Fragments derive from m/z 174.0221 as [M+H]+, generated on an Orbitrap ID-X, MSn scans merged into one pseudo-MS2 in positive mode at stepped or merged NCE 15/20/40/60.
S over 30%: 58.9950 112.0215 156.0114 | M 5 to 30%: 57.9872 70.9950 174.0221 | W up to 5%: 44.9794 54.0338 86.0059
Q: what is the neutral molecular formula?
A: C6H7NO3S
Q: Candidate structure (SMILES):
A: CC(O)c1ncc(C(=O)O)s1
